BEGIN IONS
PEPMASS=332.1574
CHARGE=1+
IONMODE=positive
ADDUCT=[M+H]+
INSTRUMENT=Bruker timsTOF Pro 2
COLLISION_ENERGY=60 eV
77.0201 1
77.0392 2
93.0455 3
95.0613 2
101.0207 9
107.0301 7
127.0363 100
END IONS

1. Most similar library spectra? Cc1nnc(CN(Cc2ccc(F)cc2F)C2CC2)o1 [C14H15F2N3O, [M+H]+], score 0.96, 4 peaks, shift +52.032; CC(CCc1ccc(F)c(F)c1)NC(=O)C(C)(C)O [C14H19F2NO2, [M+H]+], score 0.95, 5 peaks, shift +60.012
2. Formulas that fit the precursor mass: C18H19F2N3O (+1.5 ppm), C10H26FN5O2S2 (-3.2 ppm), C8H20F3N9S (-4.0 ppm); 41 CHNOPSFCl formulas within 10 ppm
3. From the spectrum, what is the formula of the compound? C18H19F2N3O
4. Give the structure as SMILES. Cc1cnc(C(=O)N(Cc2c(F)cccc2F)C2CCCC2)cn1
